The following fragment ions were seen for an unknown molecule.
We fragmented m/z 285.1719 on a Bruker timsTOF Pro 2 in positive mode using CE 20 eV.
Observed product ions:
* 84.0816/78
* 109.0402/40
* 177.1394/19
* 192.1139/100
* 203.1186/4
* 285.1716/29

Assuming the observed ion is [M+H]+, M is 285.1719 - 1.0073 = 284.1646 Da.
Filtering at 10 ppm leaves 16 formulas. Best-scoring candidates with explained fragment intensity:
C13H21FN4O2 -0.8 ppm, 66%
C8H22ClFN8 +2.2 ppm, 66%
C16H20N4O +3.2 ppm, 68%
C13H24N4OS -8.7 ppm, 66%
Taking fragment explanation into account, C16H20N4O ranks highest (+3.2 ppm; RDBE 9).
How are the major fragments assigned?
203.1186 C12H15N2O+, loss of C4H6N2
192.1139 C10H14N3O+, loss of C6H7N
177.1394 C11H17N2+, loss of C5H4N2O
109.0402 C5H5N2O+, loss of C11H16N2
84.0816 C5H10N+, loss of C11H11N3O; tetrahydropyridinium (piperidine type)
In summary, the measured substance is Cc1[nH]ncc1C(=O)N1CCCC(Nc2ccccc2)C1, of composition C16H20N4O.
